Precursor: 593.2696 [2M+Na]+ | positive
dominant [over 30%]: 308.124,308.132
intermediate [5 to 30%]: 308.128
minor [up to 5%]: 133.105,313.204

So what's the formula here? C14H23NO3S. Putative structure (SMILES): CCC(CO)NS(=O)(=O)c1cc(C(C)C)ccc1C. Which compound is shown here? N-(1-hydroxybutan-2-yl)-2-methyl-5-(propan-2-yl)benzene-1-sulfonamide. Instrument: Bruker timsTOF Pro 2. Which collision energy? 40 eV. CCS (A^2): 247.6.
